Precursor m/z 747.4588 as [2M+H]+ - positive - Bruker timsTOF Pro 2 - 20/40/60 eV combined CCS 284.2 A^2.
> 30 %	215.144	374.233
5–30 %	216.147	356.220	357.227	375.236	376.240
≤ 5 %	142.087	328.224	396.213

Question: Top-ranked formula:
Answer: C22H31NO4
Question: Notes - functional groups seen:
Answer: carboxylic acid, amide, benzene ring
Question: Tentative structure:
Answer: CC1(C)CCC(C)(C)c2cc(C(=O)NCC3(C(=O)O)CCOCC3)ccc21
